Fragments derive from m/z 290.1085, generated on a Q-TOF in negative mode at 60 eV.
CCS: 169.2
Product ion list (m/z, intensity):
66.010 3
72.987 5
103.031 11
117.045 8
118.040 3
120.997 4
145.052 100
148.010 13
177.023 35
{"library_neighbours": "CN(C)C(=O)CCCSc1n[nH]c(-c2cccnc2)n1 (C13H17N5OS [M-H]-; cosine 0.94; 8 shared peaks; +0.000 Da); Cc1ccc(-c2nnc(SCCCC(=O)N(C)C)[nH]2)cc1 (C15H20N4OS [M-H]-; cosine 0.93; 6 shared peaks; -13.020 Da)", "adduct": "[M-H]-", "neutral_mass": "291.1154", "formula": "C13H17N5OS", "fragments": "177.023 C7H5N4S-, 145.052 C7H5N4-", "rdbe": "8", "smiles": "CN(C)C(=O)CCCSc1n[nH]c(-c2ccccn2)n1"}
